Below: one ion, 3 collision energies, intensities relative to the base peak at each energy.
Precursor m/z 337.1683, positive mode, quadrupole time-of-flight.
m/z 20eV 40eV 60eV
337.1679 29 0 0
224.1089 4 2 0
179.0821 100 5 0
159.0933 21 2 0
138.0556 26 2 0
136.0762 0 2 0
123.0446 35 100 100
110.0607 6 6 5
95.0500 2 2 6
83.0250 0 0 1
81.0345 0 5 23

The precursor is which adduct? [M+H]+
For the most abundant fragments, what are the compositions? 159.0933 C7H12FN2O+; 123.0446 C7H7O2+
Best-fit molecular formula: C16H21FN4O3
Elucidated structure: c1(N2CC(F)CC2CN(C)C(=O)c2cc(C)oc2C)nnc(C)o1
